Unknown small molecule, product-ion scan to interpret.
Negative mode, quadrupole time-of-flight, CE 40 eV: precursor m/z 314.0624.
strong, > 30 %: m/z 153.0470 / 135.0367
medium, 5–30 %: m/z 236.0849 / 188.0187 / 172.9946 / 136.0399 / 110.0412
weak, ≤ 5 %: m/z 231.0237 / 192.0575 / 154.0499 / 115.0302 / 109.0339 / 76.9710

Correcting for [M-H]-, the parent compound comes out at 314.0624 + 1.0073 = 315.0697 Da.
Only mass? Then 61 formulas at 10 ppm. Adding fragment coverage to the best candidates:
C11H12F2N5O2P 0.0 ppm, 99%
C14H18ClNO3S +0.3 ppm, 100%
C13H18NO4PS +0.8 ppm, 100%
C12H14FN3O4S +2.4 ppm, 100%
C15H13N3O3S +6.1 ppm, 100%
Fragment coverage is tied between C12H14FN3O4S and C15H13N3O3S; the assignment is C12H14FN3O4S (+2.4 ppm, RDBE 7).
Fragments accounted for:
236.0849 C11H11FN3O2-, loss of CH2O2S
188.0187 C7H7FNO2S-, loss of C5H6N2O2
153.0470 C7H6FN2O-, loss of C5H7NO3S
135.0367 C7H4FN2-, loss of C5H9NO4S
110.0412 C6H5FN-, loss of C6H8N2O4S
The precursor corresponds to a C12H14FN3O4S species with structure S(C)(=O)(=O)Nc1ccc(F)cc1C(=O)NC1CNC(=O)C1.
Be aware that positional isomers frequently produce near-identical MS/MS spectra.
